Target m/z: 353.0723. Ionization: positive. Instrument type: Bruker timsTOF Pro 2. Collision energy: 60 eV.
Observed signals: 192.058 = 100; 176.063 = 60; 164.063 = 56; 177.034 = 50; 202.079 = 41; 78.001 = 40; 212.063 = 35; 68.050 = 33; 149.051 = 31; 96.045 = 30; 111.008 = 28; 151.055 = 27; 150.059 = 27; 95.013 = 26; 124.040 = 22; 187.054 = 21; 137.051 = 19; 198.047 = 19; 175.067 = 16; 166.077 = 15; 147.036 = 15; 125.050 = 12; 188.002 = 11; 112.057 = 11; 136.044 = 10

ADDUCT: [M+H]+
CANDIDATE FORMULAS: C13H20O7S2 (-0.1 ppm), C14H13FN4O4S (+2.5 ppm), C16H11F3N2O4 (-5.9 ppm), C12H18ClF4O3P (+9.1 ppm); 135 CHNOPSFCl formulas within 10 ppm
FORMULA: C14H13FN4O4S
NAME: N-(5-fluoro-1-methyl-1H-1,3-benzodiazol-2-yl)-5-(methylsulfamoyl)furan-2-carboxamide
SMILES: CNS(=O)(=O)c1ccc(C(=O)Nc2nc3cc(F)ccc3n2C)o1
